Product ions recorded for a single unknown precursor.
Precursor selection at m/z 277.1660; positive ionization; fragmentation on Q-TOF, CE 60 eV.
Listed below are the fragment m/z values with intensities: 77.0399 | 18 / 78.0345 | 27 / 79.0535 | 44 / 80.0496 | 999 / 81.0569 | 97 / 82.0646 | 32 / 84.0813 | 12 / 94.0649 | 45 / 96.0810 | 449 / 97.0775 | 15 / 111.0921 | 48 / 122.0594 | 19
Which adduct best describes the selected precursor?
[M+H]+
Neutral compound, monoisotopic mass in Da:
276.1586
Formula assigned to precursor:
C14H21N4O2+
Main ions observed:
111.0921 C6H11N2+, 96.0810 C6H10N+, 94.0649 C6H8N+, 81.0569 C5H7N+, 80.0496 C5H6N+
Composition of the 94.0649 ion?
C6H8N+
Which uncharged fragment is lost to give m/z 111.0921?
C8H10N2O2
What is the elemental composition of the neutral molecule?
C14H20N4O2
Index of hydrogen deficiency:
7
Functional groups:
alcohol, tertiary amine, piperidine
Can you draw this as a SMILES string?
Cc1noc(CC2(O)CCCN(Cc3cc[nH]c3)C2)n1
